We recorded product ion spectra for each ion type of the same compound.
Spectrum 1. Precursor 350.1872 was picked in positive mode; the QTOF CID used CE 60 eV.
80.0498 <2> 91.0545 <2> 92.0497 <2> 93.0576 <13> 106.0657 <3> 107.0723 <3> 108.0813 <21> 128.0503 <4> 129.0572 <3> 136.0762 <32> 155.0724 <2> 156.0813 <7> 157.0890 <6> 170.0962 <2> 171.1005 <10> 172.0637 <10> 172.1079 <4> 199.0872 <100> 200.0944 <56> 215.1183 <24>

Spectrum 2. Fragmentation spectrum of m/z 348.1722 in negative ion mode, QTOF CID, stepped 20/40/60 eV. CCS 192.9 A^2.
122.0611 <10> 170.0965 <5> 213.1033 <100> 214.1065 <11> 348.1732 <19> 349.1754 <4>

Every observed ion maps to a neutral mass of 349.1799 from 350.1872 as [M+H]+; 349.1795 from 348.1722 as [M-H]-.
FORMULA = C21H23N3O2
FRAGMENTS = from the [M-H]- precursor, 213.1033 C13H13N2O-, 170.0965 C12H12N-, 122.0611 C7H8NO-
SMILES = Cc1cc(C)c(CNC(=O)c2cc(C(C)C)nc3ccccc23)c(=O)[nH]1
